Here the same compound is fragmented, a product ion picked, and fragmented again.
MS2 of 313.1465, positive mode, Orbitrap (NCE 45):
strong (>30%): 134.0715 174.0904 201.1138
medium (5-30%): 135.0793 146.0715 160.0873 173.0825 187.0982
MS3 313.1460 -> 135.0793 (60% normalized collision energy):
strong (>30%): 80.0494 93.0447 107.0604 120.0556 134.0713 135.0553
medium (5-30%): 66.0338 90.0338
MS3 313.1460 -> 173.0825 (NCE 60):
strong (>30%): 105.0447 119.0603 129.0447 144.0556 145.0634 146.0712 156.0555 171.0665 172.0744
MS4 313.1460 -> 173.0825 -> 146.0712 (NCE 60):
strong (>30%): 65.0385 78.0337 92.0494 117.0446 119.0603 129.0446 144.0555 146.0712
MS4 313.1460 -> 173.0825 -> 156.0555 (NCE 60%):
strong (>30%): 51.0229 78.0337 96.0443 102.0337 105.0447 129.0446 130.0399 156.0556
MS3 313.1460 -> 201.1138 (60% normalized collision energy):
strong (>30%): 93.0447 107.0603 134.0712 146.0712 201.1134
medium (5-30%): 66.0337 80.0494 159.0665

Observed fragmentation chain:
C17H18FN4O+ -(C8H9FO)-> C9H9N4+ -(CHN)-> C8H8N3+
C17H18FN4O+ -(C8H9FO)-> C9H9N4+ -(H3N)-> C9H6N3+
C17H18FN4O+ -(C6H5FO)-> C11H13N4+
Question: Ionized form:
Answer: [M+H]+
Question: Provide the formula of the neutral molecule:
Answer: C17H17FN4O
Question: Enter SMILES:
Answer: Fc1ccc(OCCNc2nccn3nc(C4CC4)cc23)cc1
Question: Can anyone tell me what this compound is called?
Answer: 2-cyclopropyl-N-[2-(4-fluorophenoxy)ethyl]pyrazolo[1,5-a]pyrazin-4-amine
